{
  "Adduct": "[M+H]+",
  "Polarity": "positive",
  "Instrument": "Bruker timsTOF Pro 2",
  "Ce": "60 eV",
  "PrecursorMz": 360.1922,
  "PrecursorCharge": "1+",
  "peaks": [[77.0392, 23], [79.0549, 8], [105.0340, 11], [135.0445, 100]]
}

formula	C19H25N3O4
smiles	OC(COCc1ccc2c(c1)OCO2)CN1CCC(c2cn[nH]c2)CC1
